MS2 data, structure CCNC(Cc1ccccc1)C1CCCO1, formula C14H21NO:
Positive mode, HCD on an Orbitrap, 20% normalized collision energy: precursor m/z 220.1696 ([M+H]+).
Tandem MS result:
1) 46.065; 2 C2H8N+
2) 71.049; 6 C4H7O+
3) 91.054; 27 C7H7+
4) 129.070; 7 C10H9+
5) 157.101; 9 C12H13+
6) 175.112; 16 C12H15O+
7) 220.170; 100 C14H22NO+
